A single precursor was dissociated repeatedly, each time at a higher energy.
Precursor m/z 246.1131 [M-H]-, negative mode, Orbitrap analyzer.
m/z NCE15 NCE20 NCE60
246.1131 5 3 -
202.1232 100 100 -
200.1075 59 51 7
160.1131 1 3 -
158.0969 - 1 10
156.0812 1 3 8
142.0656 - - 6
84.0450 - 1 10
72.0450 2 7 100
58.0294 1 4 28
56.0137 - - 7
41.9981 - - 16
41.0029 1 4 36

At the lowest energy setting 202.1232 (C13H16NO-) is the base peak; at the highest, 72.0450 (C3H6NO-) is.
{"fragments": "202.1232 C13H16NO-; 200.1075 C13H14NO-; 84.0450 C4H6NO-; 72.0450 C3H6NO-; 58.0294 C2H4NO-; 41.9981 CNO-; 41.0029 C2HO-", "formula": "C14H17NO3", "smiles": "c1cccc(C2(C(=O)O)CCN(C(C)=O)CC2)c1", "name": "1-acetyl-4-phenylpiperidine-4-carboxylic acid"}
